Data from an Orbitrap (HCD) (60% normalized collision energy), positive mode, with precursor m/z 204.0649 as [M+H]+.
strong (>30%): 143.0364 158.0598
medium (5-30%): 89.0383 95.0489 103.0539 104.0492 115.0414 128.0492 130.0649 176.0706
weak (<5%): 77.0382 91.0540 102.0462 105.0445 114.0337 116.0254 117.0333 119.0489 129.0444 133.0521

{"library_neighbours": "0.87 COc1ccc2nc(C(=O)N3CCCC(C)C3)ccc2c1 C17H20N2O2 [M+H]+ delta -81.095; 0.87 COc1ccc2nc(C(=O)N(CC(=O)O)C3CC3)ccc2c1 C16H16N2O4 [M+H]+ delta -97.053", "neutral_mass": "203.0582", "candidate_formulas": "C9H11F2NS (-2.0 ppm), C5H10N5O2P (+2.0 ppm), C11H9NO3 (-3.1 ppm), C6H9F4NO2 (+3.4 ppm); 5 CHNOPSFCl formulas within 5 ppm", "formula": "C11H9NO3", "fragments": "176.0706 C10H10NO2+; 158.0598 C10H8NO+; 143.0364 C9H5NO+; 128.0492 C9H6N+; 115.0414 C8H5N+", "diagnostic_ions": "77.0382 = phenyl", "smiles": "COc1ccc2nc(C(=O)O)ccc2c1"}
